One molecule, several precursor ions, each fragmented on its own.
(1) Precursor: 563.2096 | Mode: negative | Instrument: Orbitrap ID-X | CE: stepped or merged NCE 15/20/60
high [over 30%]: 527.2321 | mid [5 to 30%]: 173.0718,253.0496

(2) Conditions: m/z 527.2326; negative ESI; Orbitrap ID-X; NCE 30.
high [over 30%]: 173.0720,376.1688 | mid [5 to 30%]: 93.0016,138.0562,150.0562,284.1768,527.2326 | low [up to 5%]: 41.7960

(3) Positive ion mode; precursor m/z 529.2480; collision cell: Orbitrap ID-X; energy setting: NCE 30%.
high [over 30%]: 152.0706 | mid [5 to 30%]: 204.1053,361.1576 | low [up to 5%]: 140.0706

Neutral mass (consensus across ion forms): 528.2402 from 563.2096 as [M+Cl]-; 528.2399 from 527.2326 as [M-H]-; 528.2407 from 529.2480 as [M+H]+
Formula: C27H36N4O5S
Fragments: from the [M-H]- precursor, 376.1688 C19H26N3O3S-; 173.0720 C10H9N2O-; 150.0562 C8H8NO2-; 138.0562 C7H8NO2-; 93.0016 C2H5O2S-
Smiles: CCS(=O)(=O)N1CCC(C(C)n2c(C)c(C(=O)NCc3c(OC)cc(C)[nH]c3=O)c3ccccc32)CC1
